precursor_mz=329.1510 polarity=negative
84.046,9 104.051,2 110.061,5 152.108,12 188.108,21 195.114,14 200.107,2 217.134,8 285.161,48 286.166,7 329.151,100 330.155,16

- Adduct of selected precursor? [M-H]-
- Which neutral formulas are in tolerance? C18H22N2O4 (+1.0 ppm), C16H24F2N2OS (+1.6 ppm), C11H19F5N6 (-2.6 ppm), C19H23FN2S (+5.1 ppm), C12H24F2N2O6 (-6.0 ppm); 48 CHNOPSFCl formulas within 10 ppm
- Determine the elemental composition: C18H22N2O4
- Which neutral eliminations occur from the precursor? CO2 (carbon dioxide) to 285.161
- Assigned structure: O=C(O)c1ccc(CNC(=O)C2CCCN(C(=O)C3CC3)C2)cc1
- Which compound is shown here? 4-{[(1-cyclopropanecarbonylpiperidin-3-yl)formamido]methyl}benzoic acid
- Which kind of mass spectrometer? Bruker timsTOF Pro 2
- Collision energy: stepped 20/40/60 eV
- Collision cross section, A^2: 184.2
